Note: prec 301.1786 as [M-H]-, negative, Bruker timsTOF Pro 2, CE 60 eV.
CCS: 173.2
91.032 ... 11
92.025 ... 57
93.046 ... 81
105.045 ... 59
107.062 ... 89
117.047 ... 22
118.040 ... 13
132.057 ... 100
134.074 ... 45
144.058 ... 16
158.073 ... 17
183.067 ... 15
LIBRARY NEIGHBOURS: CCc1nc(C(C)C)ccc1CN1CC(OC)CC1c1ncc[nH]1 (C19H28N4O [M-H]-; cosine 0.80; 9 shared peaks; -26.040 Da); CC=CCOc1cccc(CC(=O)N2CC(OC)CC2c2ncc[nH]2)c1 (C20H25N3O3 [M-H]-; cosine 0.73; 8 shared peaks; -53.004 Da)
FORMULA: C15H22N6O
GROUPS: methoxy, tertiary amine, pyrrolidine, imidazole
SMILES: COC1CC(c2ncc[nH]2)N(Cc2cn(CC3CC3)nn2)C1
